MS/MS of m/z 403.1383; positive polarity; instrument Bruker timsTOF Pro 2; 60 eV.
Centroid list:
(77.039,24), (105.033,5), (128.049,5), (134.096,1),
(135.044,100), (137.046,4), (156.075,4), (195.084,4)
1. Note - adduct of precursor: [M+Na]+
2. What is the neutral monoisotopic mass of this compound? 380.1485
3. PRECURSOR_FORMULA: C20H20N4NaO4+
4. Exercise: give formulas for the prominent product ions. 135.044 C8H7O2+, 128.049 C9H6N+, 105.033 C7H5O+, 77.039 C6H5+
5. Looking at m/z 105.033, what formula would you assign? C7H5O+
6. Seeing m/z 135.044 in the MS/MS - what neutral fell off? C12H13N4NaO2
7. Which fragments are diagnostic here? 135.044 = methylenedioxybenzyl or methoxybenzoyl; 77.039 = phenyl
8. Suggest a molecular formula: C20H20N4O4
9. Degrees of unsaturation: 13
10. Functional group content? amide; benzene ring; pyridine
11. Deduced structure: CCN(Cc1ccc2c(c1)OCO2)C(=O)CCc1nc(-c2ccccn2)no1
